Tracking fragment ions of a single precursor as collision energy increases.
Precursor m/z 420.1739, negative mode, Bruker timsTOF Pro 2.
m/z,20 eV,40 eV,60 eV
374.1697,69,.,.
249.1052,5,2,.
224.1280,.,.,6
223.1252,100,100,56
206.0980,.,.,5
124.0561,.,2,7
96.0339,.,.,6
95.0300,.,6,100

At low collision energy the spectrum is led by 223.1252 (C12H16FN2O-); at high energy, 95.0300 (C6H4F-) takes over.
adduct: [M+HCOO]-
fragments: 374.1697 C20H22F2N3O2-, 223.1252 C12H16FN2O-, 95.0300 C6H4F-
formula: C20H23F2N3O2
smiles: CCCC(NC(=O)NCc1ccc(F)cc1)C(=O)NCc1ccc(F)cc1
name: N-[(4-fluorophenyl)methyl]-2-({[(4-fluorophenyl)methyl]carbamoyl}amino)pentanamide
